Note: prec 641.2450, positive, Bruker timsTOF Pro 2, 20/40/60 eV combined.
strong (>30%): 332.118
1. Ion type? [2M+Na]+
2. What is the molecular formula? C18H16FN3O
